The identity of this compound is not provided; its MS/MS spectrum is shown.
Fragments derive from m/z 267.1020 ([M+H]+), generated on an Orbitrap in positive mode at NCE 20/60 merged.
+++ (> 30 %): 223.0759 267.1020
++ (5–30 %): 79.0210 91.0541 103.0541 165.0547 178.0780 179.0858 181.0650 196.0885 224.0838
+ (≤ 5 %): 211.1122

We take [M+H]+, so the intact neutral weighs 267.1020 - 1.0073 = 266.0947 Da.
We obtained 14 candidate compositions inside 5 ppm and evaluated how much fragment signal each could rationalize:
C10H14N6OS -1.0 ppm, 65%
C8H16FN4O3P +1.2 ppm, 88%
C17H14O3 +1.6 ppm, 94%
C5H14F4N6S +3.9 ppm, 59%
C12H15ClN4O +4.8 ppm, 59%
On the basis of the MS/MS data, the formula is C17H14O3 (+1.6 ppm; 11 rings and double bonds).
Observed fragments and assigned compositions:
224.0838 C15H12O2+, loss of C2H3O
223.0759 C15H11O2+, loss of C2H4O
179.0858 C14H11+, loss of C3H4O3
178.0780 C14H10+, loss of C3H5O3
Structural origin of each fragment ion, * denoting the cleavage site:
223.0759 *c1cc(*)c2c(=O)c(-c3ccccc3)coc2c1
Solution: 5-Methyl-7-methoxyisoflavone (C17H14O3), SMILES c1oc2cc(OC)cc(C)c2c(=O)c1-c1ccccc1.
Structural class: Isoflavonoids / O-methylated isoflavonoids
